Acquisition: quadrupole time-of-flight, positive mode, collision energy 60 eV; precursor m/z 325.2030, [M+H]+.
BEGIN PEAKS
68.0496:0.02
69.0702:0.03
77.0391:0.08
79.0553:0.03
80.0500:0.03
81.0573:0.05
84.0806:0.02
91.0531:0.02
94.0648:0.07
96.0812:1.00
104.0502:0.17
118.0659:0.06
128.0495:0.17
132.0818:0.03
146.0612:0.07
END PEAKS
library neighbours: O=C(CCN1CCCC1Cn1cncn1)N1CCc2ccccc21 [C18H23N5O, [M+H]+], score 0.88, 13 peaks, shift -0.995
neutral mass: 324.1950
formula: C19H24N4O
smiles: O=C(CCN1CCCC1Cn1cccn1)N1CCc2ccccc21
